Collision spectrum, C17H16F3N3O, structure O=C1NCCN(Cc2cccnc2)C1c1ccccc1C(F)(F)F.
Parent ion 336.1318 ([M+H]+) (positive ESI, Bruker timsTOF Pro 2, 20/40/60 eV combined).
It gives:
65.0391=29
67.0547=23
80.0499=21
92.0498=278
93.0575=180
94.0655=1000
204.0695=46
296.1197=75
316.1254=79
336.1324=338
CCS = 170.0
